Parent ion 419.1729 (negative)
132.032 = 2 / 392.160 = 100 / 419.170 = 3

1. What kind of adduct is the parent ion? [M-H]-
2. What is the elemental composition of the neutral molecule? C23H24N4O4
3. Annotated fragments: 392.160 C22H22N3O4-
4. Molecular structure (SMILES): Cn1c(=O)oc2ccc(-c3ccc(CC(C#N)NC(=O)C4CNCCCO4)cc3)cc21
5. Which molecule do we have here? brensocatib
6. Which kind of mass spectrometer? Orbitrap ID-X
7. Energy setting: 15% (normalized)
